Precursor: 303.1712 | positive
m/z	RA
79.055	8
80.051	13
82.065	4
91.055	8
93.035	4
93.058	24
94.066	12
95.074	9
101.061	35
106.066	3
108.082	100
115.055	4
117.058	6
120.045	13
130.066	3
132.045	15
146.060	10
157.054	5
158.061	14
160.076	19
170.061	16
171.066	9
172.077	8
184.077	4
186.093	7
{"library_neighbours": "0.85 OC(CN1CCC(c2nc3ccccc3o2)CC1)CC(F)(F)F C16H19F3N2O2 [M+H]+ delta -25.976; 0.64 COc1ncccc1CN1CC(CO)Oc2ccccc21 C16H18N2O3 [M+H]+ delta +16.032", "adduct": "[M+H]+", "formula": "C17H22N2O3", "fragments": "170.061 C11H8NO+, 160.076 C10H10NO+, 108.082 C7H10N+, 101.061 C5H9O2+, 93.058 C6H7N+", "rdbe": "8", "smiles": "COC(=O)CCCN1CCC(c2nc3ccccc3o2)CC1", "instrument": "Bruker timsTOF Pro 2", "collision_energy": "60 eV", "ccs": "174.4"}
